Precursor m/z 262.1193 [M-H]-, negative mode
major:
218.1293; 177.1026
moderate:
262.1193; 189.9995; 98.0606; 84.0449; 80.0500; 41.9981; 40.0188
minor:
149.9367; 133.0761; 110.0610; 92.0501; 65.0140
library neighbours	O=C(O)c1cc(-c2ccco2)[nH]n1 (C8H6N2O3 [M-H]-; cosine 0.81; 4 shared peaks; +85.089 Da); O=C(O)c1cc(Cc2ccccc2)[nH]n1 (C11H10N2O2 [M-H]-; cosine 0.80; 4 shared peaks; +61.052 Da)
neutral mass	263.1270
formula	C13H17N3O3
fragments	218.1293 C12H16N3O-, 80.0500 C5H6N-, 40.0188 C2H2N-
neutral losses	CO2 (carbon dioxide) to 218.1293
rdbe	7
smiles	O=C(O)c1cc(C2CCN(C(=O)C3CC3)CC2)[nH]n1
instrument	Orbitrap ID-X
collision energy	stepped or merged NCE 20/30/60
